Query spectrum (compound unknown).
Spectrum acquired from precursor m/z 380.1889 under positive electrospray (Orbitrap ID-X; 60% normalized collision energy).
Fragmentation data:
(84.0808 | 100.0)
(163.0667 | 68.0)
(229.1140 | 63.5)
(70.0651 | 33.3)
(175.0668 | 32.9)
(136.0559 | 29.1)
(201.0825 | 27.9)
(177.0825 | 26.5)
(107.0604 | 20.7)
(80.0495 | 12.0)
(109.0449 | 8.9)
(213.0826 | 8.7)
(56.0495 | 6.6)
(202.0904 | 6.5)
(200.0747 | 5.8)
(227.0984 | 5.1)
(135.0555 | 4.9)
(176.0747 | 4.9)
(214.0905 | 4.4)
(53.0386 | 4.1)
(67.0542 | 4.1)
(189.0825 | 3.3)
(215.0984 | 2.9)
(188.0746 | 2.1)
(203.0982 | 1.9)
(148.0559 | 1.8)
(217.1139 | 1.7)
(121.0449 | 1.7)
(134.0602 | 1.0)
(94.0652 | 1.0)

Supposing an [M+H]+ ion, M works out to 380.1889 - 1.0073 = 379.1816 Da.
Considering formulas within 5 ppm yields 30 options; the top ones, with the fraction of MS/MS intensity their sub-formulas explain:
C18H23F2N5O2 -0.9 ppm, 100%
C21H22FN5O +2.1 ppm, 100%
C19H27FN3O2P -2.3 ppm, 100%
C20H27ClFN3O -2.8 ppm, 97%
Fragment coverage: C21H22FN5O equals C18H23F2N5O2. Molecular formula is C21H22FN5O (+2.1 ppm, RDBE 13).
Fragment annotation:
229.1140 C14H14FN2+, loss of C7H9N3O
175.0668 C10H8FN2+, loss of C11H15N3O
163.0667 C9H8FN2+, loss of C12H15N3O
84.0808 C5H10N+, loss of C16H13FN4O; tetrahydropyridinium (piperidine type)
70.0651 C4H8N+, loss of C17H15FN4O
Output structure O=C(CCc1cncnc1)N1CCCCC1c1ncc(-c2cccc(F)c2)[nH]1, formula C21H22FN5O.
